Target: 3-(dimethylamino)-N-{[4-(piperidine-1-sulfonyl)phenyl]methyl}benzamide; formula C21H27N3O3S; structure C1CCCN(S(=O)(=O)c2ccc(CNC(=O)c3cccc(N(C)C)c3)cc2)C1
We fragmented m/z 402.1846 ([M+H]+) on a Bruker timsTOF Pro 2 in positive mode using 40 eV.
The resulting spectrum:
strong (>30%): 174.129 253.134 [C16H17N2O+]
medium (5-30%): 84.081 [C5H10N+] 91.055 [C7H7+] 107.074 [C7H9N+] 120.082 [C8H10N+] 121.089 [C8H11N+] 122.097 [C8H12N+] 148.077 [C9H10NO+] 163.087 [C9H11N2O+] 164.095 [C9H12N2O+] 402.184 [C21H28N3O3S+]
weak (<5%): 106.065 [C7H8N+] 237.114 269.129 317.095 [C16H17N2O3S+]
Ion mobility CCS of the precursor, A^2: 190.5
